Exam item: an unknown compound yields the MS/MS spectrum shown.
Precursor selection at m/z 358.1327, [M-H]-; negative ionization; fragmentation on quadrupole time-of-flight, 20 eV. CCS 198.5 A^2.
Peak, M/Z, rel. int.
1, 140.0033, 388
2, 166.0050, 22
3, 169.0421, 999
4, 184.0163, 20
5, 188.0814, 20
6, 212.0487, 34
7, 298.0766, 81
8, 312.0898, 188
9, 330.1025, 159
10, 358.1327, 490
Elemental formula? C19H22ClN3O2. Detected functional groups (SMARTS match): amide, benzene ring, pyrimidine, aryl chloride. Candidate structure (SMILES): CCOc1c(Cl)cccc1CC(=O)NC1CCCc2nc(C)ncc21.
